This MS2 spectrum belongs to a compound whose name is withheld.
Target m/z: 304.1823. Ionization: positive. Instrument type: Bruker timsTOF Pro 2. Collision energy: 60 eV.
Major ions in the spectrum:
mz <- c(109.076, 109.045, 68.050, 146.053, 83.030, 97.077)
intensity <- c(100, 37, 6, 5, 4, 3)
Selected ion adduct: [M+H]+
Formula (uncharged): C17H22FN3O
Tentative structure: Cc1nc(CNC(=O)CC(C)Cc2cccc(F)c2)[nH]c1C
Common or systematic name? N-[(4,5-dimethyl-1H-imidazol-2-yl)methyl]-4-(3-fluorophenyl)-3-methylbutanamide
